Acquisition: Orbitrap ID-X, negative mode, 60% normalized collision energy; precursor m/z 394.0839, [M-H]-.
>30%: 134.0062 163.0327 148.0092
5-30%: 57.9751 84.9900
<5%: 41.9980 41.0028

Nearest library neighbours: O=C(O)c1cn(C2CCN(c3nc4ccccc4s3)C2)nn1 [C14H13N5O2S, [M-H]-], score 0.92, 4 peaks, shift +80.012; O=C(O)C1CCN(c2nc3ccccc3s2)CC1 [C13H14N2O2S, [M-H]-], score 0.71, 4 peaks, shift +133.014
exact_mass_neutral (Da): 395.0915
Formula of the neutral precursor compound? C18H16F3N3O2S
Give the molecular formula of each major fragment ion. 84.9900 CF3O-
RDBE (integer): 11
Inferred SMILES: CN(CC(=O)NCc1ccc(OC(F)(F)F)cc1)c1nc2ccccc2s1
